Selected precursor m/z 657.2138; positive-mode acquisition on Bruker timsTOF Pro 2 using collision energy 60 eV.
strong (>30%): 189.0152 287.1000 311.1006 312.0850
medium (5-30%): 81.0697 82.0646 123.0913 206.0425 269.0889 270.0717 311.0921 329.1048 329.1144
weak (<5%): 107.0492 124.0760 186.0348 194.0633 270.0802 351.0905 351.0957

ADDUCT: [2M+H]+
FORMULA: C15H15F3N2O3
GROUPS: amide, lactam, benzene ring, pyrrolidine, aryl fluoride
SMILES: C1(=O)CC2CCC(CN1)N2C(=O)c1cc(OC(F)F)ccc1F
